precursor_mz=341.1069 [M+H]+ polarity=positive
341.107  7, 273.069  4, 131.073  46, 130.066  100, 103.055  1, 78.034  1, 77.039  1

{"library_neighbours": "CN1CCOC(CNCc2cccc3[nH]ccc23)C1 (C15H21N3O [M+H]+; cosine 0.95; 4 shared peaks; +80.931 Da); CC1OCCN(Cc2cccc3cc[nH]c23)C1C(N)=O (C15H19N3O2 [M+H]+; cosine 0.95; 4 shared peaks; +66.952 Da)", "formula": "C17H16N4O2S", "fragments": "273.069 C14H13N2O2S+; 131.073 C9H9N+; 130.066 C9H8N+", "smiles": "S(=O)(=O)(c1cccnc1)N1CC(n2cccn2)Cc2ccccc21", "instrument": "Bruker timsTOF Pro 2", "collision_energy": "20/40/60 eV combined", "ccs": "172.1"}
